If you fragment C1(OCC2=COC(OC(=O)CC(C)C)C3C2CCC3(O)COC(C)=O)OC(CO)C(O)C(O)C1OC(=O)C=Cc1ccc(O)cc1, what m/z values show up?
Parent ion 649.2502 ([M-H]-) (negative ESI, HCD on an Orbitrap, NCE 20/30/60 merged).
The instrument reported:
649.2485	2
367.1018	13
205.0501	14
187.0398	11
163.0400	20
161.0606	3
145.0293	100
119.0501	14
117.0343	43
101.0606	3
73.0292	3
59.0136	3
